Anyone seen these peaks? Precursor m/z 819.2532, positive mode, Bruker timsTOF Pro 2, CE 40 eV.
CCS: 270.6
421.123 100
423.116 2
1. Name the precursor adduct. [2M+Na]+
2. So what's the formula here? C18H26N2O4S2
